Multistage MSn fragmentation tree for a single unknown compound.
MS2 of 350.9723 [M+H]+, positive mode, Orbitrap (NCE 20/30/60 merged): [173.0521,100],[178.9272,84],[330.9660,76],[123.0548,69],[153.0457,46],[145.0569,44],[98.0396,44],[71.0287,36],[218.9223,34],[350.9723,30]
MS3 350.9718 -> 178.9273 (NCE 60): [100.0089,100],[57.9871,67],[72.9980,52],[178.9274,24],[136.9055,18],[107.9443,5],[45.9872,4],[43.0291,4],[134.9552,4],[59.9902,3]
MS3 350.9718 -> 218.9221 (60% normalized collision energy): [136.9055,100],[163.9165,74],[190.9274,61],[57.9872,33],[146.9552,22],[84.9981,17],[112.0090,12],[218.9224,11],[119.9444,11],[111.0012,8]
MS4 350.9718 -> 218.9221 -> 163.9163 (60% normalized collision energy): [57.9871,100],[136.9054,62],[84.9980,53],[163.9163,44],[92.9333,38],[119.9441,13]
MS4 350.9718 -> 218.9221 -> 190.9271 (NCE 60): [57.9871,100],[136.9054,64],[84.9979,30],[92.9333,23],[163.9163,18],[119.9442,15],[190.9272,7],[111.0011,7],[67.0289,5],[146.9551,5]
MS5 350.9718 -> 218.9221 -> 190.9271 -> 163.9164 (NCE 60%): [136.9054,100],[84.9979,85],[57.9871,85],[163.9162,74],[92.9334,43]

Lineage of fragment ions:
C10H10BrF2N4OS+ -(C7H6F2N2O)-> C3H4BrN2S+
C10H10BrF2N4OS+ -(C5H6F2N2)-> C5H4BrN2OS+ -(C2HNO)-> C3H3BrNS+
C10H10BrF2N4OS+ -(C5H6F2N2)-> C5H4BrN2OS+ -(CO)-> C4H4BrN2S+ -(CHN)-> C3H3BrNS+
Suggest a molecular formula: C10H9BrF2N4OS. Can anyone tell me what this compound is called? N-(5-bromo-1,3-thiazol-2-yl)-2-[3-(difluoromethyl)-5-methyl-1H-pyrazol-1-yl]acetamide. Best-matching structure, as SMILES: Cc1cc(C(F)F)nn1CC(=O)Nc1ncc(Br)s1.
